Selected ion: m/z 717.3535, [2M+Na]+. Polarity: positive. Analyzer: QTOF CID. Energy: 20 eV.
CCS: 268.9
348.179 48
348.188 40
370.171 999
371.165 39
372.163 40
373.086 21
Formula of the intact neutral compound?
C19H23F2N3O
